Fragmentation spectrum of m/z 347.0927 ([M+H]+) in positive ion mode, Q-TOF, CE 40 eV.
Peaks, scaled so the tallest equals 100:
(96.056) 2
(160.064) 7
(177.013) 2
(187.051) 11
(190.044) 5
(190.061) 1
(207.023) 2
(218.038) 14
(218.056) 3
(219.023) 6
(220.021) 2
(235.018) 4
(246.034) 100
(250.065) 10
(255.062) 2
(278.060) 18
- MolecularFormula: C14H14N6O3S
- Anyone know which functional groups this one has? ester; methoxy; thioether; pyridine; pyrimidine
- Give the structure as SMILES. COC(=O)c1cc(C)nc2nc(SCCn3cncn3)[nH]c(=O)c12
